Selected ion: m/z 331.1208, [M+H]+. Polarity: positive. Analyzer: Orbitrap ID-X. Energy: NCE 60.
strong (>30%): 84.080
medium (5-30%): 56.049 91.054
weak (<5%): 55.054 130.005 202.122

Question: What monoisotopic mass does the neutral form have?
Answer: 330.1135
Question: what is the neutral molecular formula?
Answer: C18H19ClN2O2
Question: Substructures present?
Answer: amide, benzene ring, pyridine, piperidine, aryl chloride
Question: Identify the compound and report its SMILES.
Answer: c1cccc(CC(=O)N2CCCC(Oc3ccncc3Cl)C2)c1
